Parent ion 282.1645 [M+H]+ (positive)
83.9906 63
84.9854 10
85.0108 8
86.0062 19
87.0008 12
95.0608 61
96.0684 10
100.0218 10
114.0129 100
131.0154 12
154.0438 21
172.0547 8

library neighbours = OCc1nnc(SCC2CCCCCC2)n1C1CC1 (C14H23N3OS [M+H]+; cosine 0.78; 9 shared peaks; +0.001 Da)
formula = C14H23N3OS
fragments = 154.0438 C6H8N3S+, 131.0154 C3H5N3OS+, 114.0129 C3H4N3S+
rdbe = 5
smiles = C1CC(C)CC(CSc2nnc(CO)n2C2CC2)C1
instrument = Bruker timsTOF Pro 2
collision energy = 60 eV
ccs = 173.2
